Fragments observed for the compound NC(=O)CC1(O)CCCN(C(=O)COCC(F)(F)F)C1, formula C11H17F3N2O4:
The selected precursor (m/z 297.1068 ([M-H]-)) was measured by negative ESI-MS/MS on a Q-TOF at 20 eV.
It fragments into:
#peak_mz, rel. int.
96.045, 9
99.008, 8
135.065, 5
176.053, 3
178.047, 7
198.063, 8
238.070, 100
238.078, 13
297.105, 2
Ion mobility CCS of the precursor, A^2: 159.7
